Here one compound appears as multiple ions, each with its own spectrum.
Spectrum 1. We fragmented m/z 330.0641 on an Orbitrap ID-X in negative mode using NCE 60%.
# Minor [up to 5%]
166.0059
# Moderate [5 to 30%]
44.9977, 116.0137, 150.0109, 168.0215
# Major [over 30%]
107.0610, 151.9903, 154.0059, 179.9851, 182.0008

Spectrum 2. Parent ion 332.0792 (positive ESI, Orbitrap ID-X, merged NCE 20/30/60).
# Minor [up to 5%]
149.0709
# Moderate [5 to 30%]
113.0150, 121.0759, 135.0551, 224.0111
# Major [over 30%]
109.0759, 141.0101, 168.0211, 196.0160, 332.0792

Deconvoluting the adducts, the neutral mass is 331.0714 from 330.0641 as [M-H]-; 331.0719 from 332.0792 as [M+H]+.
- Molecular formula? C16H14ClN3O3
- Main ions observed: from the [M-H]- precursor, 182.0008 C8H5ClNO2-, 179.9851 C8H3ClNO2-, 154.0059 C7H5ClNO-, 151.9903 C7H3ClNO-, 107.0610 C6H7N2-
- Structure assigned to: 2-(6-chloro-3-oxo-2,3-dihydro-4H-1,4-benzoxazin-4-yl)-N-(4-methylpyridin-3-yl)acetamide
- Molecular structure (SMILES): Cc1ccncc1NC(=O)CN1C(=O)COc2ccc(Cl)cc21
